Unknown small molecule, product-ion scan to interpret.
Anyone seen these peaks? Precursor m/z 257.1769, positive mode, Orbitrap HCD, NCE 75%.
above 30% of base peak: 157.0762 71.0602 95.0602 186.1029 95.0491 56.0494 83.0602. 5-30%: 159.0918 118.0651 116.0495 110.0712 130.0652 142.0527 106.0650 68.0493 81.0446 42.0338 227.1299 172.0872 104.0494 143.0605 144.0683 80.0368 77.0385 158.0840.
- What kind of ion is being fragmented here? [M+H]+
- What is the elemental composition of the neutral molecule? C15H20N4
- Annotated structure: CCN(c1ccccc1)c1cc(=NC)n(C)c(C)n1
- Compound: N-ethyl-1,2-dimethyl-6-methylimino-N-phenylpyrimidin-4-amine
